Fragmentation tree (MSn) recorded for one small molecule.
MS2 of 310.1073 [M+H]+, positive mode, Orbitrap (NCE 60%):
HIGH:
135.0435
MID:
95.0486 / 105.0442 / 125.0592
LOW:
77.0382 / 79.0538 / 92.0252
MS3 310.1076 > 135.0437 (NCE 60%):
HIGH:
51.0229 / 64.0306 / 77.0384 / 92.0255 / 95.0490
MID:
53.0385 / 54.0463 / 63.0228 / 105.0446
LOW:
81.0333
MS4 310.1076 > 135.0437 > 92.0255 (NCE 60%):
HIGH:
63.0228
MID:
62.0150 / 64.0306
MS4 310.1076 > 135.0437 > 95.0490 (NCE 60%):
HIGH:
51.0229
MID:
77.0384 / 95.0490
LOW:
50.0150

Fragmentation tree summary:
C18H16NO4+ -(C10H9NO2)-> C8H7O2+ -(C2H3O)-> C6H4O+
C18H16NO4+ -(C10H9NO2)-> C8H7O2+ -(C2O)-> C6H7O+
{"formula": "C18H15NO4", "smiles": "c12ccccc1c(OC(=O)c1ccc(OC)cc1)cc(=O)n2C"}
